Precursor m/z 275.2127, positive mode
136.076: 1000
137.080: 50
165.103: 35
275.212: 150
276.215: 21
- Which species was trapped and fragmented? [M+H-H2O]+
- Formula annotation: C17H28N2O2
- Which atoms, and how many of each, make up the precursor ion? C17H27N2O+
- Formula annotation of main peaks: 165.103 C9H13N2O+, 136.076 C8H10NO+
- What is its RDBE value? 5
- What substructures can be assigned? amide; alcohol
- SMILES: CC(C)c1[nH]ccc1C(=O)NCC(C)(C)C1(O)CCCC1
- Instrument: Bruker timsTOF Pro 2
- Collision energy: 20 eV
- Collision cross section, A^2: 174.6
